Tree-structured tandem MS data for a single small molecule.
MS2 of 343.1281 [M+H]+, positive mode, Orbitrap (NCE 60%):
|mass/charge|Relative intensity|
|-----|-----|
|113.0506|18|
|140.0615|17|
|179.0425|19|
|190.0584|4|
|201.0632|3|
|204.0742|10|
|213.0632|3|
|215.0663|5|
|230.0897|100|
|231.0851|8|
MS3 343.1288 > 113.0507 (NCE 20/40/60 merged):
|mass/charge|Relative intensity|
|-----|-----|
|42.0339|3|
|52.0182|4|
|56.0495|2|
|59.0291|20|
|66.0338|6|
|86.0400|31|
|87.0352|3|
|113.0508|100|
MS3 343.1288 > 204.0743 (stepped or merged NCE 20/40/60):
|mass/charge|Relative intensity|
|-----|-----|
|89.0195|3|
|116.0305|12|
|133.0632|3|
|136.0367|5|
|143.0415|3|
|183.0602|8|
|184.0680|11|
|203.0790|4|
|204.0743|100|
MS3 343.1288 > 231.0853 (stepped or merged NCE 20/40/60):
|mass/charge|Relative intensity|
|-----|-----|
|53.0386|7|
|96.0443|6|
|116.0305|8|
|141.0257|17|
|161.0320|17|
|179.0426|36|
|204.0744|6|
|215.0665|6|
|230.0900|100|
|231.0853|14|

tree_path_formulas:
C14H15F4N6+ -(C6H6FN3)-> C8H9F3N3+
C14H15F4N6+ -(C5H5FN2)-> C9H10F3N4+
Give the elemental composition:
C14H14F4N6
Structure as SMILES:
Cc1cc(C(F)(F)F)nc(N2CCN(c3ncncc3F)CC2)n1
